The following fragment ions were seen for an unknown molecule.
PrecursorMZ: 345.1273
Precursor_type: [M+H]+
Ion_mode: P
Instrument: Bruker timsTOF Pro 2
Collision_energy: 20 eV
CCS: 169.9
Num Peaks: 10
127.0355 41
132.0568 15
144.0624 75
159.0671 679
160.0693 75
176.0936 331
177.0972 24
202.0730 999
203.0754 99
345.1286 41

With [M+H]+ as the ion type, we get M = 345.1273 - 1.0073 = 344.1200.
Elemental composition C16H14F2N6O (+0.9 ppm, RDBE 12), picked from 82 formulas within 10 ppm.
Sub-formulas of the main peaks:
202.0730 C9H8N5O+, loss of C7H7F2N
176.0936 C8H10N5+, loss of C8H5F2NO
159.0671 C8H7N4+, loss of C8H8F2N2O
144.0624 C7H8F2N+, loss of C9H7N5O
127.0355 C7H5F2+, loss of C9H10N6O
Proposed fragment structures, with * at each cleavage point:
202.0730 *C(=O)NCc1cccnc1-n1cncn1
176.0936 *NCc1cccnc1-n1cncn1
159.0671 *Cc1cccnc1-n1cncn1
144.0624 *NCc1cc(F)ccc1F
Result: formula C16H14F2N6O, SMILES O=C(NCc1cc(F)ccc1F)NCc1cccnc1-n1cncn1
